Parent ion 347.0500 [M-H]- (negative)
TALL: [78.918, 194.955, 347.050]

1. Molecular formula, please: C15H17BrN4O
2. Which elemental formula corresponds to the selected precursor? C15H16BrN4O-
3. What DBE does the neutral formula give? 9
4. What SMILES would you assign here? O=C(NC1CN2CCC1CC2)c1cc(Br)cc2[nH]cnc12
5. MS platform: Orbitrap ID-X
6. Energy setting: NCE 60%
